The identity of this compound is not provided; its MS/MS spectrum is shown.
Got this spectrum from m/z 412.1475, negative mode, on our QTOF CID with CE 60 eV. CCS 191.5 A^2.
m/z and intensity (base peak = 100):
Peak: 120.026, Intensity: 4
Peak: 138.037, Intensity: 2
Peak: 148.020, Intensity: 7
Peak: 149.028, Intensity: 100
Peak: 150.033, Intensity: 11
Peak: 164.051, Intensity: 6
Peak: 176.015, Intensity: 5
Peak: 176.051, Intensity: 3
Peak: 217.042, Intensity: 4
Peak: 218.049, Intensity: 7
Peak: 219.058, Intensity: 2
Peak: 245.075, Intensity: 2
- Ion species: [M-H]-
- Monoisotopic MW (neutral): 413.1551
- Identify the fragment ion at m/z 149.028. C8H4FNO-
- The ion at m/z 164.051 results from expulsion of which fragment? C13H13FN2O2
- what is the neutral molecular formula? C22H21F2N3O3
- Proposed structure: COc1ccc(F)c2[nH]c(C(=O)N3CCCN(C(=O)c4cccc(F)c4)CC3)cc12
